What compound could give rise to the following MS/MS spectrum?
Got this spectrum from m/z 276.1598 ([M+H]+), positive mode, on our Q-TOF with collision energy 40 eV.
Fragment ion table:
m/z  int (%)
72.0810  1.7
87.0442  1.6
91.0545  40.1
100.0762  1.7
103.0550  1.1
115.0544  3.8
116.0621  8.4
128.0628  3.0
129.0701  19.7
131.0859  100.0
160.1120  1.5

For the [M+H]+ case the neutral comes to 276.1598 - 1.0073 = 275.1525 Da.
Taking C16H21NO3 from the 9 candidates at 10 ppm (+1.4 ppm error, RDBE 7).
Explained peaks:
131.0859 C10H11+, loss of C6H11NO3
129.0701 C10H9+, loss of C6H13NO3
116.0621 C9H8+, loss of C7H14NO3
115.0544 C9H7+, loss of C7H15NO3
91.0545 C7H7+, loss of C9H15NO3; benzyl/tropylium
Result: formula C16H21NO3, SMILES CN(CC1CCc2ccccc21)C(=O)C(C)(C)C(=O)O
